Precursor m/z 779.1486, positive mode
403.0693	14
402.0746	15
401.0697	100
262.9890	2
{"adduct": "[2M+Na]+", "formula": "C18H19ClN2O3S", "fragments": "401.0697 C18H19ClN2NaO3S+", "rdbe": "10", "instrument": "Bruker timsTOF Pro 2", "collision_energy": "40 eV", "ccs": "256.8"}
